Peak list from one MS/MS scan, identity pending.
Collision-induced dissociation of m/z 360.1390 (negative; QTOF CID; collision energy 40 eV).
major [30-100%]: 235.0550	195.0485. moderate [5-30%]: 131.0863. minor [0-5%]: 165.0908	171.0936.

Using [M-H]-, the arithmetic 360.1390 + 1.0073 gives 361.1463 Da for M.
Accurate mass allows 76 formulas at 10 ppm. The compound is C18H23N3O3S (+0.7 ppm, 9 rings plus double bonds).
Peak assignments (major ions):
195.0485 C10H11O2S-, loss of C8H11N3O
131.0863 C10H11-, loss of C8H11N3O3S
Assigned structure O=S(=O)(Nc1nnc(CC2CCCC2)o1)c1ccc2c(c1)CCCC2; molecular formula C18H23N3O3S.
